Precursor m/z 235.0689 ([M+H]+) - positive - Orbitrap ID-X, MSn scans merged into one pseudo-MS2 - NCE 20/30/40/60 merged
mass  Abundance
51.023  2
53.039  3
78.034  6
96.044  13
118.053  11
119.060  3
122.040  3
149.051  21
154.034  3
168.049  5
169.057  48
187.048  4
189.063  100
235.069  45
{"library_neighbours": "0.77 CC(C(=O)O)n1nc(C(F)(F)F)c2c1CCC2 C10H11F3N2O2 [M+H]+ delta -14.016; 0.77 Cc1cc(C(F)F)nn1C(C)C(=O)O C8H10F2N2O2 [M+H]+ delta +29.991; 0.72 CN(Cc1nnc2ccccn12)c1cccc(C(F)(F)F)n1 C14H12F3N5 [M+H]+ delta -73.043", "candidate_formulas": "C9H9F3N2O2 (0.0 ppm), C10H13F2O2P (-2.1 ppm), C7H14N4OS2 (+3.1 ppm), C12H11FN2S (-4.6 ppm), C6H10F4N2O3 (-4.8 ppm); 9 CHNOPSFCl formulas within 5 ppm", "formula": "C9H9F3N2O2", "fragments": "189.063 C8H8F3N2+, 187.048 C8H6F3N2+, 169.057 C8H7F2N2+, 168.049 C8H6F2N2+, 149.051 C8H6FN2+, 119.060 C7H7N2+, 118.053 C7H6N2+, 78.034 C5H4N+", "groups": "carboxylic acid, imidazole, trifluoromethyl", "smiles": "O=C(O)C1CCCn2cc(C(F)(F)F)nc21"}
